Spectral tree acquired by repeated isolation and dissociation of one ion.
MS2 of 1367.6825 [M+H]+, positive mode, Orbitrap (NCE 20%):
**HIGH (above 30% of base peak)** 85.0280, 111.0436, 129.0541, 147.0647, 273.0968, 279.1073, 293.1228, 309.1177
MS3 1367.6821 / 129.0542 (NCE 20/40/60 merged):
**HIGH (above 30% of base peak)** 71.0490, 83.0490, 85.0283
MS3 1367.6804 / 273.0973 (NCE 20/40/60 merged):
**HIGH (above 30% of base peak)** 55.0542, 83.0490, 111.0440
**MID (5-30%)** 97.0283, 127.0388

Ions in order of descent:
C65H107O30+, minus C59H98O27 gives C6H9O3+
C65H107O30+, minus C53H90O23 gives C12H17O7+
Q: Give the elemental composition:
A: C65H106O30
Q: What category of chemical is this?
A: Lipids and lipid-like molecules > Prenol lipids
Q: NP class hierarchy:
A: Terpenoids; Triterpenoids
Q: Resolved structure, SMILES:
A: CC1OC(OC2C(CO)OC(OCC3OC(OC(=O)C45CCC(C)(C)CC4C4=CCC6C7(C)CCC(OC8OCC(OC9OC(CO)C(O)C(O)C9O)C(O)C8OC8OC(C)C(O)C(O)C8O)C(C)(C)C7CCC6(C)C4(C)CC5)C(O)C(O)C3O)C(O)C2O)C(O)C(O)C1O
Q: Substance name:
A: Hederacolchiside E
Q: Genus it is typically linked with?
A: Hedera
